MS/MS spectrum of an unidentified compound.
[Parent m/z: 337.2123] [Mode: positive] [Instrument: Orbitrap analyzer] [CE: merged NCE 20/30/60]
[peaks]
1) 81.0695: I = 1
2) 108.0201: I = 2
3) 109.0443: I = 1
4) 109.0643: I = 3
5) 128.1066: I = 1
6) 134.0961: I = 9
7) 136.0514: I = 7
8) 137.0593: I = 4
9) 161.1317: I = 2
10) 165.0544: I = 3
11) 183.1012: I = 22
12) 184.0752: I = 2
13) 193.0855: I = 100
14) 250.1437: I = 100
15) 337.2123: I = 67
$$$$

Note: [M+H]+ assumed; M = 337.2123 - 1.0073 = 336.2050 Da.
With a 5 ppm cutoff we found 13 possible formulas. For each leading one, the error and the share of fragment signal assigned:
C18H28N2O4 +0.3 ppm, 99%
C16H30F2N2OS +1.0 ppm, 90%
C11H28N8O2S -1.7 ppm, 90%
C13H29ClN6O2 +2.9 ppm, 89%
The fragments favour C18H28N2O4 (+0.3 ppm; RDBE 6).
So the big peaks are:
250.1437 C14H20NO3+, loss of morpholine (C4H9NO)
193.0855 C11H13O3+, loss of C7H16N2O
165.0544 C9H9O3+, loss of C9H20N2O
137.0593 C8H9O2+, loss of C10H20N2O2
136.0514 C8H8O2+, loss of C10H21N2O2
134.0961 C9H12N+, loss of C9H17NO4
109.0643 C7H9O+, loss of C11H20N2O3
Cleaved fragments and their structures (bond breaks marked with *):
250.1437 *CCCNC(=O)c1cc(OCC)cc(OCC)c1
193.0855 *C(=O)c1cc(OCC)cc(OCC)c1
Final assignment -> 3,5-diethoxy-N-(3-morpholin-4-ylpropyl)benzamide, C18H28N2O4, CCOc1cc(OCC)cc(C(=O)NCCCN2CCOCC2)c1
